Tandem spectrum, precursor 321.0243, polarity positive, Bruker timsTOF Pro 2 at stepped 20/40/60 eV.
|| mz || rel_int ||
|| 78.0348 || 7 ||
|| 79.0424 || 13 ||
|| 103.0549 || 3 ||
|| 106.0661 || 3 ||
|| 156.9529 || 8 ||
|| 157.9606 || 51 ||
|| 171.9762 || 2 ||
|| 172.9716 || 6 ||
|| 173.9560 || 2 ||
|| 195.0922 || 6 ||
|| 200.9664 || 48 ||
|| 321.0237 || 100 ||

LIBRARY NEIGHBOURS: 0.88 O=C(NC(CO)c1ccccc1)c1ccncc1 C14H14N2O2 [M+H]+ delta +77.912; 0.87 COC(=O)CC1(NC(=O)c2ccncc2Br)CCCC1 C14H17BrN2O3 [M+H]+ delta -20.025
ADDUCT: [M+H]+
FORMULA: C14H13BrN2O2
SMILES: O=C(NC(CO)c1ccccc1)c1ccncc1Br
